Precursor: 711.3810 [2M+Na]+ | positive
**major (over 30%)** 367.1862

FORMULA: C17H24N6O2
FRAGMENTS: 367.1862 C17H24N6NaO2+
INSTRUMENT: Bruker timsTOF Pro 2
COLLISION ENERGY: 20/40/60 eV combined
CCS: 277.8
